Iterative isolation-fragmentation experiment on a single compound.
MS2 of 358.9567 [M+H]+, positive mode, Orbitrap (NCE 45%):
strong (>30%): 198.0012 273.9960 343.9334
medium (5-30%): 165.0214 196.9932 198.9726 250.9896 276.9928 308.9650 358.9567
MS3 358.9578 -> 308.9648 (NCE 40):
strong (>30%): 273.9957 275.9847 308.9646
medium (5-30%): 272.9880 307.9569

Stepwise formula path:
C14H10Cl3N2OS+ -(CH3Cl)-> C13H7Cl2N2OS+
- Which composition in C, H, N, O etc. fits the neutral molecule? C14H9Cl3N2OS
- Any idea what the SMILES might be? CSc1nc2cc(Oc3cccc(Cl)c3Cl)c(Cl)cc2[nH]1
- What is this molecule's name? Triclabendazole
